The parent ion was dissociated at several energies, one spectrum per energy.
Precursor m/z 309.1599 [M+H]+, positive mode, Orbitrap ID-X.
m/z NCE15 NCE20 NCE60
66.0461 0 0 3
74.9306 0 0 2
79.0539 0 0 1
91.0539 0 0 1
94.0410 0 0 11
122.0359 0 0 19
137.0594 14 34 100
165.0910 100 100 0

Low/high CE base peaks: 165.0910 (C10H13O2+) / 137.0594 (C8H9O2+).
{"fragments": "165.0910 C10H13O2+, 137.0594 C8H9O2+, 122.0359 C7H6O2+, 94.0410 C6H6O+", "formula": "C19H20N2O2", "smiles": "CCOc1ccc(CNc2cccc3cccnc23)cc1OC", "name": "N-[(4-ethoxy-3-methoxyphenyl)methyl]quinolin-8-amine"}
